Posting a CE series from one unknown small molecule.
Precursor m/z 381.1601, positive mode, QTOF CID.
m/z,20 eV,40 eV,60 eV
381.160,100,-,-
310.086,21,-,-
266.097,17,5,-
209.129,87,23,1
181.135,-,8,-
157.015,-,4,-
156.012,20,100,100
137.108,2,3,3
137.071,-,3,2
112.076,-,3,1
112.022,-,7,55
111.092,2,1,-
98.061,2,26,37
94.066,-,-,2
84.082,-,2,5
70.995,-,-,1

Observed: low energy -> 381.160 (C17H25N4O4S+) base peak; high energy -> 156.012 (C6H6NO2S+) base peak.
Adduct: [M+H]+. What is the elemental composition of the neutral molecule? C17H24N4O4S. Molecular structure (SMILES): C(=O)(O)c1cnc(C(C)NC(=O)C2CCCN(C(=O)N3CCCC3)C2)s1.
